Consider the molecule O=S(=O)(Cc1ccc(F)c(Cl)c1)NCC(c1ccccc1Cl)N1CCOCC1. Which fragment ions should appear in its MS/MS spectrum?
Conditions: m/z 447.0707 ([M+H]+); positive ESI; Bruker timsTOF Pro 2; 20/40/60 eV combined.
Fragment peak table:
+++ (> 30 %): 143.006	447.072
++ (5–30 %): 88.076	296.041
+ (≤ 5 %): 107.029
